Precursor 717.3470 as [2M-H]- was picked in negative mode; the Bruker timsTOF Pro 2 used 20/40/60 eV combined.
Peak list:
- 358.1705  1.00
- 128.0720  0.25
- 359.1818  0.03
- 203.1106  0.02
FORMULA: C17H29NO5S
SMILES: C1CN(C(=O)C(C(C)C)S(=O)(=O)C2CCCCC2)CC1(C)C(=O)O
